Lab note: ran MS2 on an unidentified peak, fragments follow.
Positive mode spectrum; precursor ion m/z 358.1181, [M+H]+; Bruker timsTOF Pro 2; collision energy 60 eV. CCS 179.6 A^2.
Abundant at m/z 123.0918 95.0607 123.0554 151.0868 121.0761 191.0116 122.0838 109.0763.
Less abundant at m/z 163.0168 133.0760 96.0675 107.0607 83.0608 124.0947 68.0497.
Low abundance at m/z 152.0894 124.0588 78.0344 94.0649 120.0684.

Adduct [M+H]+ -> M = 358.1181 - 1.0073 = 357.1108 Da
91 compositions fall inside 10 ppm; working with C16H15F4N3O2 (+2.2 ppm; RDBE 9).
Peak-by-peak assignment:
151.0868 C8H11N2O+, loss of C8H5F4NO
123.0918 C7H11N2+, loss of C9H5F4NO2
123.0554 C6H7N2O+, loss of C10H9F4NO
121.0761 C7H9N2+, loss of C9H7F4NO2
95.0607 C5H7N2+, loss of C11H9F4NO2
Identified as Cc1c[nH]c(C2(NC(=O)c3cccc(C(F)(F)F)c3F)CCOC2)n1 (molecular formula C16H15F4N3O2).
